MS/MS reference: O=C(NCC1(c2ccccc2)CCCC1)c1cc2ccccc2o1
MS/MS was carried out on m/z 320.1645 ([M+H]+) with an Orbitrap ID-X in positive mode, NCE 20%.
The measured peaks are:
162.055(100%)[C9H8NO2+] 320.165(62%)[C21H22NO2+] 91.054(25%)[C7H7+] 159.117(18%)[C12H15+] 81.070(13%)[C6H9+] 145.028(3%)[C9H5O2+] 67.054(2%)[C5H7+]
